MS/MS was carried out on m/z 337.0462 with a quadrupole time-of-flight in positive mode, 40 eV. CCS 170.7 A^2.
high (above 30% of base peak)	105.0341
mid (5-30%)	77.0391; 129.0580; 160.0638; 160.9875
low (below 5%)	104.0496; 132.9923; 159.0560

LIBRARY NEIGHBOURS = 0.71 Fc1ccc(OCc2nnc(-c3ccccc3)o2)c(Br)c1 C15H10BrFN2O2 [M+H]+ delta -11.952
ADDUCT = [M+H]+
CANDIDATE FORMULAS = C10H8N8O4S (0.0 ppm), C15H10F2N2O3S (+2.7 ppm), C12H14F2N2O3S2 (-7.3 ppm); 125 CHNOPSFCl formulas within 10 ppm
FORMULA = C15H10F2N2O3S
FRAGMENTS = 160.9875 C6H3F2OS+; 77.0391 C6H5+
SMILES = S(=O)(=O)(Cc1noc(-c2ccccc2)n1)c1ccc(F)c(F)c1
